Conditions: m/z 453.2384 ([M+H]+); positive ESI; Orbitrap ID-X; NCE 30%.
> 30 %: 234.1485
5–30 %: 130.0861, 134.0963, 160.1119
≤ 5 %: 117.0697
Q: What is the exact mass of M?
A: 452.2311
Q: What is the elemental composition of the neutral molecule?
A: C26H32N2O5
Q: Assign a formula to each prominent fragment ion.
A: 234.1485 C14H20NO2+, 160.1119 C11H14N+, 134.0963 C9H12N+, 130.0861 C6H12NO2+, 117.0697 C9H9+
Q: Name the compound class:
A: Peptidomimetics / Peptoid-peptide hybrids
Q: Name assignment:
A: Delapril
Q: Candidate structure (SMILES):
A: CCOC(=O)C(CCc1ccccc1)NC(C)C(=O)N(CC(=O)O)C1Cc2ccccc2C1
